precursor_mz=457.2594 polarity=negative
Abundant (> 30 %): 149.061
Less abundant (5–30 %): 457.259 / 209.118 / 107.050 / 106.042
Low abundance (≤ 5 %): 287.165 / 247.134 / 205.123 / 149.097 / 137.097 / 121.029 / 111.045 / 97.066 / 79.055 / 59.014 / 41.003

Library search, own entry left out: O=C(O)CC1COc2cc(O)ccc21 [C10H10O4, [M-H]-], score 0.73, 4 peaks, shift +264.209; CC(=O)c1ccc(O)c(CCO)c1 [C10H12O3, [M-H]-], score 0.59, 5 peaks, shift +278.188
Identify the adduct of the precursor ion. [M-H]-
Which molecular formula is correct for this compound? C27H38O6
Major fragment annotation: 209.118 C12H17O3-, 149.061 C9H9O2-, 107.050 C7H7O-, 106.042 C7H6O-, 59.014 C2H3O2-
Which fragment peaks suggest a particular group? 59.014 = acetate or sugar cross-ring ion
Class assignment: Prenol lipids
SMILES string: CC(CCC(=O)O)C1CC(=O)C2(C)C3=C(C(=O)CC12C)C1(C)CCC(=O)C(C)(C)C1CC3O
What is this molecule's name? lucidenic acid A
Which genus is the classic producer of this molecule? Ganoderma
MS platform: Orbitrap ID-X, MSn scans merged into one pseudo-MS2
Collision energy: NCE 20/40/60 merged
